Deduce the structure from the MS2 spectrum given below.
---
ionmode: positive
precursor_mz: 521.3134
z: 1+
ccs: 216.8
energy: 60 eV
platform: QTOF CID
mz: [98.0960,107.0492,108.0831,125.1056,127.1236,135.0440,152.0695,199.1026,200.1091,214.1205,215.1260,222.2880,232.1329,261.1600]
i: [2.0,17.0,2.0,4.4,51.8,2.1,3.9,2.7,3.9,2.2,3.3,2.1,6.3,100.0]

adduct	[2M+H]+
formula	C15H20N2O2
name	1-{2,7-diazaspiro[4.4]nonan-2-yl}-2-(3-hydroxyphenyl)ethan-1-one
smiles	O=C(Cc1cccc(O)c1)N1CCC2(CCNC2)C1
